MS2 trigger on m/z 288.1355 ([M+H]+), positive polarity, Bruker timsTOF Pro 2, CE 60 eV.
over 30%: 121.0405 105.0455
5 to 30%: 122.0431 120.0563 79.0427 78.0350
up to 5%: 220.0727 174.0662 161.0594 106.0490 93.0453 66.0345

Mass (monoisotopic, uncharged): 287.1270
Note: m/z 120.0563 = C6H6N3+
Q: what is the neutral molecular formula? C15H17N3O3
What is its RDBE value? 9
Structure, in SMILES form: O=C(CCc1nc(-c2cccnc2)no1)OC1CCCC1
Any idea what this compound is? cyclopentyl 3-[3-(pyridin-3-yl)-1,2,4-oxadiazol-5-yl]propanoate
